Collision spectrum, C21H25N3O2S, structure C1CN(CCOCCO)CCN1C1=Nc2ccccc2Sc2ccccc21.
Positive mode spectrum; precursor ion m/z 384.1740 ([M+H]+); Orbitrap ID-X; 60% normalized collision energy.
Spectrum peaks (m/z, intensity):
dominant, over 30%: 210.0373 [C13H8NS+], 221.1075 [C15H13N2+] | intermediate, 5 to 30%: 45.0335 [C2H5O+], 70.0651 [C4H8N+], 247.1230 [C17H15N2+], 253.0793 [C15H13N2S+], 279.0953 [C17H15N2S+] | minor, up to 5%: 183.0263 [C12H7S+], 196.0759, 209.0296 [C13H7NS+], 219.0919 [C15H11N2+], 228.0480
